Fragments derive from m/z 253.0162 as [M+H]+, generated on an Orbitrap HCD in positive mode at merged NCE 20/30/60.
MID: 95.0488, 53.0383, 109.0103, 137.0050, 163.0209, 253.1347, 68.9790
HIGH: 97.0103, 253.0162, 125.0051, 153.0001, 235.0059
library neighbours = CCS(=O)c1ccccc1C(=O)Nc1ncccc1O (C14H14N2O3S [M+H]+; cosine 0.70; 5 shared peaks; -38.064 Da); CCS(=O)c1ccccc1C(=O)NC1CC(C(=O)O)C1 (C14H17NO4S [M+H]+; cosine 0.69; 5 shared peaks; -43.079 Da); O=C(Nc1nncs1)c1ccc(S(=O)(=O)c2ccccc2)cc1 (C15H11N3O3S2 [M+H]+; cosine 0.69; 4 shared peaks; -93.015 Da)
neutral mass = 252.0092
formula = C11H8O5S
fragments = 235.0059 C11H7O4S+; 125.0051 C6H5OS+; 97.0103 C5H5S+
name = 2-(benzenesulfonyl)furan-3-carboxylic acid
smiles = O=C(O)c1ccoc1S(=O)(=O)c1ccccc1
